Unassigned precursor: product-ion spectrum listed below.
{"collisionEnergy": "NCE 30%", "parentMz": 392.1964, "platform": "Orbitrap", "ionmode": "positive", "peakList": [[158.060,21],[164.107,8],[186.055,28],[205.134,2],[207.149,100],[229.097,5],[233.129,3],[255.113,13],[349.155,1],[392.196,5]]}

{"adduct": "[M+H]+", "formula": "C23H25N3O3", "smiles": "C(C)Oc1ccccc1N1CCN(C(=O)Cc2cc3ccccc3c(=O)[nH]2)CC1"}
